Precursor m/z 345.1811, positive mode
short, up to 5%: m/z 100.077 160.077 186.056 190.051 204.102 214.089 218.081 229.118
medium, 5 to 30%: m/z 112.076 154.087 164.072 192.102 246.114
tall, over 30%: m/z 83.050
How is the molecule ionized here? [M+H]+
Calc. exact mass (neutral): 344.1736
Neutral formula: C19H24N2O4
Proposed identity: methyl 1-{3-[(2-methylcyclopropyl)formamido]propanoyl}-1,2,3,4-tetrahydroquinoline-5-carboxylate
Proposed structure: COC(=O)c1cccc2c1CCCN2C(=O)CCNC(=O)C1CC1C
MS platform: Bruker timsTOF Pro 2
Energy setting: 40 eV
CCS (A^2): 189.6
